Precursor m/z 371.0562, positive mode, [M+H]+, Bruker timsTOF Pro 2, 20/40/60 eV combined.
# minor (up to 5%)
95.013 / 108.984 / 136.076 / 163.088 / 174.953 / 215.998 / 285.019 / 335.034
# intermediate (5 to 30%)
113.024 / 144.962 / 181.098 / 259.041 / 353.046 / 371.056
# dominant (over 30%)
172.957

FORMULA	C16H16Cl2N2O4
SMILES	O=C(c1cccc(Cl)c1Cl)N1CCN(C(=O)C2(C(=O)O)CC2)CC1
